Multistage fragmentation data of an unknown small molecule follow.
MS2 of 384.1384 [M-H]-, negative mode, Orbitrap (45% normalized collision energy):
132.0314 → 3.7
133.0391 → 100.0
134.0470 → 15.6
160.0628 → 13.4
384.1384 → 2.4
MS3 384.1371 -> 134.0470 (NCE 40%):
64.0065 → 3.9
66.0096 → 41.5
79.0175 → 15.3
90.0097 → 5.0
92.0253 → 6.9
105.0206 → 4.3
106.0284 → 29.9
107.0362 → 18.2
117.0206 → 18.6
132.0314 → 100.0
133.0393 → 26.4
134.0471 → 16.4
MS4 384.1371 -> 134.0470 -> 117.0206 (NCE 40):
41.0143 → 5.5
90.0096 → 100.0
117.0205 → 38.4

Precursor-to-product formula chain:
C21H15FN7- -(C16H11FN2)-> C5H4N5- -(H3N)-> C5HN4-
1. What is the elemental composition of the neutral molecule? C21H16FN7
2. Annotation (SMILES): c1(C(C)Nc2ncnc3nc[nH]c23)cc2ccc(F)cc2nc1-c1ccccn1
